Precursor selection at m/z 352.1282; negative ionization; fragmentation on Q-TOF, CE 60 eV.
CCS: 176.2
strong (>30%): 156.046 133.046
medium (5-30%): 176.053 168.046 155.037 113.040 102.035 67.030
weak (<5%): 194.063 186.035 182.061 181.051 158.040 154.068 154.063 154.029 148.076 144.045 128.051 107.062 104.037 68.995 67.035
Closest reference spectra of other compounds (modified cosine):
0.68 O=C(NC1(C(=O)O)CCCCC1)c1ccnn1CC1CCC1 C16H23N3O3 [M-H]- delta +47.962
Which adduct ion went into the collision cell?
[M-H]-
What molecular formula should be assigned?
C17H18F3N3O2
Determine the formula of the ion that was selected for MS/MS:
C17H17F3N3O2-
What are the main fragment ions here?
182.061 C12H8NO-; 156.046 C10H6NO-; 155.037 C10H5NO-; 133.046 C9H6F-; 128.051 C9H6N-; 113.040 C9H5-; 102.035 C7H4N-; 67.030 C3H3N2-
Which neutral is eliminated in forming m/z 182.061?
C5H9F3N2O
RDB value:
9
Structure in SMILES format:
C1C(O)C(n2cccn2)C1NC(=O)c1ccccc1CCC(F)(F)F
